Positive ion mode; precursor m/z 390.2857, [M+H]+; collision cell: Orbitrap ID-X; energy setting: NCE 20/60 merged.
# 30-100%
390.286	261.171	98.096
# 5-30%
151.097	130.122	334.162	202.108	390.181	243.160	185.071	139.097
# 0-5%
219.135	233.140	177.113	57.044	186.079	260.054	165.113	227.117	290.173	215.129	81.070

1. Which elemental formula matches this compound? C21H35N5O2
2. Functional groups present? amide; methoxy; aniline nitrogen; piperidine; pyrimidine
3. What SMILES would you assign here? CCNc1cc(N2CCC(CCC(=O)N3CCC(COC)CC3)CC2)ncn1
4. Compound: 3-{1-[6-(ETHYLAMINO)PYRIMIDIN-4-YL]PIPERIDIN-4-YL}-1-[4-(METHOXYMETHYL)PIPERIDIN-1-YL]PROPAN-1-ONE
